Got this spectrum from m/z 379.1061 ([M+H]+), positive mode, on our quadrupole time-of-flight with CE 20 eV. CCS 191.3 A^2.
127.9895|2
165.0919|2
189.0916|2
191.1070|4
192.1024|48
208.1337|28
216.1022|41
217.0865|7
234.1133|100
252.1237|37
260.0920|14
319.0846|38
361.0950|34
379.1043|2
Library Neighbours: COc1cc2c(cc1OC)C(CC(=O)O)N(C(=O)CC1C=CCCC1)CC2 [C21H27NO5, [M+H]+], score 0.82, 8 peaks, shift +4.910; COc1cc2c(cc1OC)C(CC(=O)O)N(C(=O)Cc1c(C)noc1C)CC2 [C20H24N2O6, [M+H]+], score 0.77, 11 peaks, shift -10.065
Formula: C18H19ClN2O5
Precursor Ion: C18H20ClN2O5+
Smiles: COc1cc2c(cc1OC)C(CC(=O)O)N(C(=O)c1cc(Cl)c[nH]1)CC2
Name: 2-[2-(4-chloro-1H-pyrrole-2-carbonyl)-6,7-dimethoxy-1,2,3,4-tetrahydroisoquinolin-1-yl]acetic acid
